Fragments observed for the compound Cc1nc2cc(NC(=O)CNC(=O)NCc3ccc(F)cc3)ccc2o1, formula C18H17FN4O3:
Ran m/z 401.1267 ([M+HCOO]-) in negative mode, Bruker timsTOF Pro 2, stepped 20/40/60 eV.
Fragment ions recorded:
<peaks>
> Mz: 104.0365 | ab: 3
> Mz: 132.0333 | ab: 2 | id: C7H4N2O-
> Mz: 147.0561 | ab: 45 | id: C8H7N2O-
> Mz: 204.0776 | ab: 100 | id: C10H10N3O2-
> Mz: 207.0571 | ab: 76 | id: C10H8FN2O2-
> Mz: 355.1216 | ab: 7 | id: C18H16FN4O3-
</peaks>
Ion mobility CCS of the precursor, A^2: 268.1
